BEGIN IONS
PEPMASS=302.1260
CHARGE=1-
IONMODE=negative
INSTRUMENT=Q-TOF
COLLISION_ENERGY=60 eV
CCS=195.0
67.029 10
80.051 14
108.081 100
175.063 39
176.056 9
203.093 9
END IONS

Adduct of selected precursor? [M-H]-
Possible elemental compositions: C14H17N5O3 (+0.5 ppm), C9H17F4N5O2 (+4.7 ppm), C12H16F3N5O (+8.5 ppm), C9H23F2N5S2 (-10.0 ppm); 29 CHNOPSFCl formulas within 10 ppm
What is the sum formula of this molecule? C14H17N5O3
Structural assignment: C(=O)(O)Cn1ccc(NC(=O)c2ccnn2CC2CCC2)n1
What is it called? 2-{3-[1-(cyclobutylmethyl)-1H-pyrazole-5-amido]-1H-pyrazol-1-yl}acetic acid
